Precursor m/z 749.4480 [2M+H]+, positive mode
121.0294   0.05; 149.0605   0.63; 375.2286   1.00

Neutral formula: C21H30N2O4. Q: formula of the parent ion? C42H61N4O8+. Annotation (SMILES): CCOc1ccc(C(=O)N2CCC(NC(=O)CCC3CCOC3)CC2)cc1. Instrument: Bruker timsTOF Pro 2. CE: stepped 20/40/60 eV. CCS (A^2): 282.2.
